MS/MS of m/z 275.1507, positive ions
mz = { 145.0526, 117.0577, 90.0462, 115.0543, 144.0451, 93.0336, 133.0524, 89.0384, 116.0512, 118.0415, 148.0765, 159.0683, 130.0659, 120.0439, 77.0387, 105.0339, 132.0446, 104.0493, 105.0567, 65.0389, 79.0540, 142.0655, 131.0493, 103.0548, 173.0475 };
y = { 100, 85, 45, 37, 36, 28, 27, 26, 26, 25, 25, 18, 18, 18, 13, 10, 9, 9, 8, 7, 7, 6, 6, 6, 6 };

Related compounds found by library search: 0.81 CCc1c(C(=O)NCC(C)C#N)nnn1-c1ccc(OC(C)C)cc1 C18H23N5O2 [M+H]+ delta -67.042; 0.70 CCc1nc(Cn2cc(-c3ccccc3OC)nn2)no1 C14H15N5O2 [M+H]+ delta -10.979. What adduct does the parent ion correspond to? [M+H]+. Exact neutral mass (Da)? 274.1430. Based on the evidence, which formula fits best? C14H18N4O2. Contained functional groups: amide, benzene ring. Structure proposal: CCc1c(C(N)=O)nnn1-c1ccc(OC(C)C)cc1. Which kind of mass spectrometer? Bruker timsTOF Pro 2. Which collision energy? 60 eV. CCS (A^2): 168.0.
